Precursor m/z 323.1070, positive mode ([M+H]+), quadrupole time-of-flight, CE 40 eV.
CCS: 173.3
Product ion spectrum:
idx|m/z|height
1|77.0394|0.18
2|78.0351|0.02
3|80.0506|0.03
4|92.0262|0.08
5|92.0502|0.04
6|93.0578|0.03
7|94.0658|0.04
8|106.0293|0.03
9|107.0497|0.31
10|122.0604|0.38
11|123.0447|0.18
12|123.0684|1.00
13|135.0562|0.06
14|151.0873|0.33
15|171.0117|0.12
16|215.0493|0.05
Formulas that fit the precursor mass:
C15H18N2O4S (+3.1 ppm), C8H18F3N4O4P (-6.4 ppm), C8H21ClFN4O4P (+7.5 ppm); 71 CHNOPSFCl formulas within 10 ppm
Predicted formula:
C15H18N2O4S
Main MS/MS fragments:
151.0873 C8H11N2O+; 123.0684 C7H9NO+; 122.0604 C7H8NO+; 107.0497 C7H7O+; 77.0394 C6H5+
Substructure-indicative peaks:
77.0394 = phenyl
Output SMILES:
COc1ccc(S(=O)(=O)N(C)Cc2cc(OC)ccn2)cc1
